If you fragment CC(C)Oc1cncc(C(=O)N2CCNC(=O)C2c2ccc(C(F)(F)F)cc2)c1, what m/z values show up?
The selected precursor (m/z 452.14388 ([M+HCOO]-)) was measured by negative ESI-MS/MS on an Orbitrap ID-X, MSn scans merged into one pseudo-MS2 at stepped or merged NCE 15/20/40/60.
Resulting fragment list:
STRONG [>30%]: [406.13844 [C20H19F3N3O3-]]
MEDIUM [5-30%]: [41.99811 [CNO-]	44.99769	93.02145 [C5H3NO-]]
WEAK [<5%]: [94.02928 [C5H4NO-]	180.06245	293.05377 [C14H8F3N2O2-]]
